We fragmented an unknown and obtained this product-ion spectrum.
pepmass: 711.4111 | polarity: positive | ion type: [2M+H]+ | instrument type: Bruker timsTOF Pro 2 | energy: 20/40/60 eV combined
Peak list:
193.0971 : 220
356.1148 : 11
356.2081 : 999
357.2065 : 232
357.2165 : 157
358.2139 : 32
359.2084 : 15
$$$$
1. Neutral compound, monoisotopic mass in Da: 355.2008
2. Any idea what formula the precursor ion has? C38H51N10O4+
3. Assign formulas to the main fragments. 356.2081 C19H26N5O2+, 193.0971 C10H13N2O2+
4. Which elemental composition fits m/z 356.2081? C19H26N5O2+
5. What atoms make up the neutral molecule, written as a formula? C19H25N5O2
6. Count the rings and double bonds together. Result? 10
7. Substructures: amide, pyridine, piperazine, pyrazole
8. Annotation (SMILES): C1CN(C(=O)c2nn(C)c3c2CC(C)OC3C)CCN1c1cccnc1
